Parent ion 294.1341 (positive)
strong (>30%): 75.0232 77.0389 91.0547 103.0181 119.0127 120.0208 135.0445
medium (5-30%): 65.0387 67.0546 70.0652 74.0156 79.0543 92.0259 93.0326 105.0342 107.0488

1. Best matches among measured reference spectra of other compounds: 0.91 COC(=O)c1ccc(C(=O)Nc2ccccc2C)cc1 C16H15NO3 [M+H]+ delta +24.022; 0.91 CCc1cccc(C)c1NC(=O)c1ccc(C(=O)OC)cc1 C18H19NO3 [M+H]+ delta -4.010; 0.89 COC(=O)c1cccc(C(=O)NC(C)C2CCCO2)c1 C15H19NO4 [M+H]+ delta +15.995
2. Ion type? [M+H]+
3. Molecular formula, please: C15H19NO5
4. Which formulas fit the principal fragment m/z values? 135.0445 C8H7O2+, 120.0208 C7H4O2+, 119.0127 C7H3O2+, 105.0342 C7H5O+, 103.0181 C7H3O+, 91.0547 C7H7+, 77.0389 C6H5+, 75.0232 C6H3+
5. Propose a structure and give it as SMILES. c1cc(C(=O)OC)ccc1OCC(=O)NCC1CCCO1
6. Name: methyl 4-({[(oxolan-2-yl)methyl]carbamoyl}methoxy)benzoate
7. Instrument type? Bruker timsTOF Pro 2
8. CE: 60 eV
9. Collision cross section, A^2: 175.6
